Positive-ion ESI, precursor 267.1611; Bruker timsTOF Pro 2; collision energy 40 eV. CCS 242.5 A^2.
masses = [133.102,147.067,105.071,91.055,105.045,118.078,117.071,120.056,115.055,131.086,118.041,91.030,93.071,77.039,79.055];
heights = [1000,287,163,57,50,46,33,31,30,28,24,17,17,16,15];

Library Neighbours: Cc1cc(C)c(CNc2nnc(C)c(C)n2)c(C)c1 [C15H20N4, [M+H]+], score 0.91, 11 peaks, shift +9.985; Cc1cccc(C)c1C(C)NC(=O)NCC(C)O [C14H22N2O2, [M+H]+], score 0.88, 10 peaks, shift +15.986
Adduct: [M+H]+
Candidate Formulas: C16H18N4 (+2.5 ppm), C12H26O4S (-5.1 ppm), C12H24ClFN2O (-8.6 ppm); 12 CHNOPSFCl formulas within 10 ppm
Formula: C16H18N4
Smiles: Cc1cc(C)c(CNc2nc(C)cc(C#N)n2)c(C)c1
Name: 6-methyl-2-{[(2,4,6-trimethylphenyl)methyl]amino}pyrimidine-4-carbonitrile
